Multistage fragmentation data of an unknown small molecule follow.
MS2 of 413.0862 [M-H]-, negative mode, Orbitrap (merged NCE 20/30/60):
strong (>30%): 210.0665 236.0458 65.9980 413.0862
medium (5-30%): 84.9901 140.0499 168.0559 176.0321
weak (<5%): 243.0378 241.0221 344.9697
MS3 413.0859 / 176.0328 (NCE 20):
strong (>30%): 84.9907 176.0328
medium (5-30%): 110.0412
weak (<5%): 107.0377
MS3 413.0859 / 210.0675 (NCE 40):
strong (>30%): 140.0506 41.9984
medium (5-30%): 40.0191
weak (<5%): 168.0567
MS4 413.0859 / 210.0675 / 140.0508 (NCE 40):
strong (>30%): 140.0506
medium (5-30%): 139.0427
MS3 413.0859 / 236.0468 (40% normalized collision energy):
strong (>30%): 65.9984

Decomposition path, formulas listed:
C20H12F3N4O3-, minus C13H7N3O2 gives C7H5F3NO-
C20H12F3N4O3-, minus C8H4F3NO2 gives C12H8N3O-
C20H12F3N4O3-, minus C7H6F3NO gives C13H6N3O2-
FORMULA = C20H13F3N4O3
SMILES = c1(NC(=O)Cc2nnc(-c3ccc4ncccc4c3)o2)ccc(OC(F)(F)F)cc1
